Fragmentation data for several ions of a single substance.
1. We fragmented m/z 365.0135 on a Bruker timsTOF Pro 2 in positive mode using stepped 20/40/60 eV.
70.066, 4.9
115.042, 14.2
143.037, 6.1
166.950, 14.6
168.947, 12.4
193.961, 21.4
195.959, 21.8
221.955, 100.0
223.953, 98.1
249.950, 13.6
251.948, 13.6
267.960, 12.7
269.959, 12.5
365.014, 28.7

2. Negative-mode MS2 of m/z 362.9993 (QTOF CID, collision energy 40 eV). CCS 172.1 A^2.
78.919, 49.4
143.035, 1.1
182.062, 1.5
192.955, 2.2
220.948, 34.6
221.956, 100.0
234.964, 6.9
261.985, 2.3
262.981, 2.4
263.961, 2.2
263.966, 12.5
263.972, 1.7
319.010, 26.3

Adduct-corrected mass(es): 364.0062 from 365.0135 as [M+H]+; 364.0066 from 362.9993 as [M-H]-.
Q: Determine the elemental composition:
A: C15H13BrN2O4
Q: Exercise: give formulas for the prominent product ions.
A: from the [M+H]+ precursor, 249.950 C10H5BrNO2+, 221.955 C9H5BrNO+, 193.961 C8H5BrN+, 143.037 C9H5NO+, 115.042 C8H5N+
Q: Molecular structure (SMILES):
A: [nH]1c(C(=O)N(CC(=O)O)C2CC2)cc(=O)c2cc(Br)ccc12
